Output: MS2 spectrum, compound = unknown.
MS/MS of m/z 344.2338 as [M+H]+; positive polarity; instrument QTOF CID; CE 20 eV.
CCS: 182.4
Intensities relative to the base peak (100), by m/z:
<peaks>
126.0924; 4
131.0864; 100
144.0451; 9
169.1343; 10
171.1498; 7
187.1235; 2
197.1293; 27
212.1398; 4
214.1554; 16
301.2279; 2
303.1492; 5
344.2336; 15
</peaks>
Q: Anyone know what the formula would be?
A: C20H29N3O2
Q: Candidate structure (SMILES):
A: CN(C)C(=O)CC1CCN(C(=O)NCc2ccc3c(c2)CCC3)CC1
